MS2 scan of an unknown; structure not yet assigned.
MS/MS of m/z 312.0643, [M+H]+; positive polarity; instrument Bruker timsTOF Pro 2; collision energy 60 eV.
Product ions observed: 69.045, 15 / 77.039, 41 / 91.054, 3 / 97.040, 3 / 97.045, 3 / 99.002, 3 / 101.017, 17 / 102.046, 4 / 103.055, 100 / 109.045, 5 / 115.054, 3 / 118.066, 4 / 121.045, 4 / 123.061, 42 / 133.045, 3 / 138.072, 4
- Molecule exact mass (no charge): 311.0562
- Formula, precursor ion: C13H15FN3OS2+
- Annotate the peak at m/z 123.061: C8H8F+
- Neutral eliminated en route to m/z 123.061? C5H7N3OS2
- What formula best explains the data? C13H14FN3OS2
- Compute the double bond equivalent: 8
- Compound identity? N-[2-(2-fluorophenyl)ethyl]-2-[(5-methyl-1,3,4-thiadiazol-2-yl)sulfanyl]acetamide
- SMILES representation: Cc1nnc(SCC(=O)NCCc2ccccc2F)s1
